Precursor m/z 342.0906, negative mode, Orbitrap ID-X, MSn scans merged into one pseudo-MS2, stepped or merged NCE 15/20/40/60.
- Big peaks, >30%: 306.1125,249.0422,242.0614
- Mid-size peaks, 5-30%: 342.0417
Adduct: [M+Cl]-
Formula: C19H17NO3
Neutral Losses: ClH (hydrogen chloride) to 306.1125
Class: Phenanthrenes and derivatives / Phenanthraquinones
Smiles: CC(C)(C)C(=O)Nc1ccc2c(c1)C(=O)C(=O)c1ccccc1-2
